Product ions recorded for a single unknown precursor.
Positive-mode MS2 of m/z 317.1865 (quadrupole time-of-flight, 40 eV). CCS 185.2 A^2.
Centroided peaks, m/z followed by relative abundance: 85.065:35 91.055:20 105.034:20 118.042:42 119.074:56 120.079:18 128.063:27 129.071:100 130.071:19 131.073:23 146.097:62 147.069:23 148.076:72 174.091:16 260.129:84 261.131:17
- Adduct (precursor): [M+H]+
- Chemical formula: C18H24N2O3
- Structure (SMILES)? C1CC1NC(=O)c1ccc(CN(C)C(=O)C2CCOCC2)cc1
